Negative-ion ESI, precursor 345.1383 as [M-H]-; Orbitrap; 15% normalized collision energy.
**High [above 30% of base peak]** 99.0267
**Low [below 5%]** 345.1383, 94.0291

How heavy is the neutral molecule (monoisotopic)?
346.1463
What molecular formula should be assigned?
C17H22N4O2S
Substructures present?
amide, pyridine
Inferred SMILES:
CCCc1nnsc1C(=O)NC1CCC(Oc2ccccn2)CC1
